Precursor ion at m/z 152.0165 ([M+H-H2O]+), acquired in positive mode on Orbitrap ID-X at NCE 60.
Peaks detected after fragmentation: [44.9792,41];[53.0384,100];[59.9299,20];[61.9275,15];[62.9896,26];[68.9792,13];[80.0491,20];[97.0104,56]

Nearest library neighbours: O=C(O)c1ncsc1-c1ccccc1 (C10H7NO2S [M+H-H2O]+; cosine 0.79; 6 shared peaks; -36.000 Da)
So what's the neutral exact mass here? 169.0197
Formulas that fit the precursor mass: C7H7NO2S (+0.2 ppm), C5HF2N5 (-1.3 ppm)
Anyone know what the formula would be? C7H7NO2S
Peak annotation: 68.9792 C3HS+
Give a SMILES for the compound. O=C(O)c1scnc1C1CC1
